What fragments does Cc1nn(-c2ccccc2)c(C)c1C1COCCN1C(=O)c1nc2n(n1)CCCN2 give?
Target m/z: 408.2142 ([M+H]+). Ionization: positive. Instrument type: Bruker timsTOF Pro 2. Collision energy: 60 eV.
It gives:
strong (>30%): 150.079 [C6H8N5+] 151.063 [C6H7N4O+]
medium (5-30%): 118.066 122.047 [C4H4N5+] 123.031 [C4H3N4O+] 194.104 [C8H12N5O+] 215.119 [C13H15N2O+]
weak (<5%): 185.109 [C12H13N2+]
Ion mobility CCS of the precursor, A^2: 204.6
